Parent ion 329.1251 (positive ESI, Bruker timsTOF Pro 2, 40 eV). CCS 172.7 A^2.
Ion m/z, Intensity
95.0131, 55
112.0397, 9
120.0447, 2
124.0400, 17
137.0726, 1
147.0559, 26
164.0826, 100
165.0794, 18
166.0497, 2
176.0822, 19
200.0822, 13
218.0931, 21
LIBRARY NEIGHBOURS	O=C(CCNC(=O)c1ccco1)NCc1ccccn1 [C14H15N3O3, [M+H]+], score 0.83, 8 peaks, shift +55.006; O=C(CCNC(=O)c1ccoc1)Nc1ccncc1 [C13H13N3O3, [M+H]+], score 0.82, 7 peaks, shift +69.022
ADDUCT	[M+H]+
NEUTRAL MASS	328.1172
FORMULA	C16H16N4O4
FRAGMENTS	164.0826 C8H10N3O+, 147.0559 C8H7N2O+, 95.0131 C5H3O2+
SMILES	Cc1oc2ncnc(NC(=O)CCNC(=O)c3ccco3)c2c1C
